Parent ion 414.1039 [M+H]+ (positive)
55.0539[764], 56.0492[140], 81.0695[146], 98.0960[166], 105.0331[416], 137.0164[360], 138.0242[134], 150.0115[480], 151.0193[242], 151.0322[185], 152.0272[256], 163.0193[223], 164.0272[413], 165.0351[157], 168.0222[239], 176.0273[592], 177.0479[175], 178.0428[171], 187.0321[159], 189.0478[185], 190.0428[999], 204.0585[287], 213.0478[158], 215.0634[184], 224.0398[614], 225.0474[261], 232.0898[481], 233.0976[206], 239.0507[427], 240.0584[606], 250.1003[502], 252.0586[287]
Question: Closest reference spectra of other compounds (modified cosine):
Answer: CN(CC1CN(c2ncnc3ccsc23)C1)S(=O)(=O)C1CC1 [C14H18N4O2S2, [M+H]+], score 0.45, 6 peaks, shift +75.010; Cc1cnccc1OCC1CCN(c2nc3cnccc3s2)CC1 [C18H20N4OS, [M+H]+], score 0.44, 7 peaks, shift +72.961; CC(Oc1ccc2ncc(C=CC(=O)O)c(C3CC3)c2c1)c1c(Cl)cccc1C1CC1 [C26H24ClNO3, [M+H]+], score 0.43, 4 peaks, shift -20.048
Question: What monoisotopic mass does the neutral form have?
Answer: 413.0980
Question: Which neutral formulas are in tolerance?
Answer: C12H22F3NO9S (-0.3 ppm), C12H21F5N3O3PS (+1.2 ppm), C19H19N5O2S2 (-3.4 ppm), C11H20FN7O5S2 (+3.6 ppm), C15H22Cl2F5NO2 (+4.5 ppm); 109 CHNOPSFCl formulas within 5 ppm
Question: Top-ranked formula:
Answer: C19H19N5O2S2
Question: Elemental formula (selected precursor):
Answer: C19H20N5O2S2+
Question: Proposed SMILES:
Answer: O=S(=O)(c1ccccc1)c1nnn2c1nc(N1CCCCCC1)c1sccc12
Question: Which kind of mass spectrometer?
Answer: Orbitrap ID-X
Question: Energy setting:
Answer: NCE 60
